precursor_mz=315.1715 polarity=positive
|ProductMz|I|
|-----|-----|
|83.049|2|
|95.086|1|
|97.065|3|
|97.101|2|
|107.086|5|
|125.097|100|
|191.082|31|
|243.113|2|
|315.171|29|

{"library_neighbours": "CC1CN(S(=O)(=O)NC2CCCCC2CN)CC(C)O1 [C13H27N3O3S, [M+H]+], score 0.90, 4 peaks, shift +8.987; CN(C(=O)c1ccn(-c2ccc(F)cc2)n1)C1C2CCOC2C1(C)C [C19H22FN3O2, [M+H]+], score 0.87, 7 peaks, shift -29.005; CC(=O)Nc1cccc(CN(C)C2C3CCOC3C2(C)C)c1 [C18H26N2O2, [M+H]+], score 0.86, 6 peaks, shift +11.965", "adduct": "[M+H]+", "formula": "C18H22N2O3", "smiles": "CN(C(=O)COc1ccccc1C#N)C1C2CCOC2C1(C)C", "instrument": "Bruker timsTOF Pro 2", "collision_energy": "20 eV"}
